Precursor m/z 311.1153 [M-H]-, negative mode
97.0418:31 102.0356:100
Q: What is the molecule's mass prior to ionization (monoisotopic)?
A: 312.1222
Q: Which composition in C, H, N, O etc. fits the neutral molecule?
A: C16H16N4O3
Q: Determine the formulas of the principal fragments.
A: 102.0356 C7H4N-; 97.0418 C4H5N2O-
Q: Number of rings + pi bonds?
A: 11
Q: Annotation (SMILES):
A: Cn1cc(OC2COCC2NC(=O)c2ccc(C#N)cc2)cn1
Q: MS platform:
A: Bruker timsTOF Pro 2
Q: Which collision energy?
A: 40 eV
Q: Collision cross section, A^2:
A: 171.6
